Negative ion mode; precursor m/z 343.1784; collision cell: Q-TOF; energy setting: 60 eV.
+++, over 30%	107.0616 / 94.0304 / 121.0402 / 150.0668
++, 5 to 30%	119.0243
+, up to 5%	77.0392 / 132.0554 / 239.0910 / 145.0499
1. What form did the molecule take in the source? [M-H]-
2. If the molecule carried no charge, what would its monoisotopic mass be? 344.1848
3. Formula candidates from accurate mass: C18H24N4O3 (+2.4 ppm), C14H29FO8 (+3.0 ppm), C14H30ClFN2O4 (-6.2 ppm), C13H24F4N4O2 (+6.2 ppm); 41 CHNOPSFCl formulas within 10 ppm
4. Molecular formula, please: C18H24N4O3
5. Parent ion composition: C18H23N4O3-
6. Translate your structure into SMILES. CC(C)Oc1ncccc1CNC(=O)c1n[nH]c2c1CC(C)OC2C
